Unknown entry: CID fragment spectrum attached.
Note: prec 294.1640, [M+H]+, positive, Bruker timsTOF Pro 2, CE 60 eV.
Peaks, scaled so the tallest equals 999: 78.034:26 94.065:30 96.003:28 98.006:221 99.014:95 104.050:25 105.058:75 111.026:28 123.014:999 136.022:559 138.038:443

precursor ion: C15H24N3OS+
formula: C15H23N3OS
rdbe: 6
groups: urea; thiazole
smiles: CCCC1(CNC(=O)NC(c2nccs2)C2CC2)CC1
